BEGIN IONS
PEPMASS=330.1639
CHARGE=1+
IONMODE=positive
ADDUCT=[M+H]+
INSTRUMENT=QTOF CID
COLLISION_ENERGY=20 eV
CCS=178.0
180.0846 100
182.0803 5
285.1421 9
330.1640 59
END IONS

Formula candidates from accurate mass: C18H23N3OS (+1.3 ppm), C23H20FN (-4.1 ppm), C11H20FN9S (+6.0 ppm); 40 CHNOPSFCl formulas within 10 ppm
Molecular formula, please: C18H23N3OS
Determine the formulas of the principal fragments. 285.1421 C17H21N2S+; 180.0846 C10H14NS+
Write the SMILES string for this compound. NC(=O)C(NCCCc1nc2c(s1)CCCC2)c1ccccc1
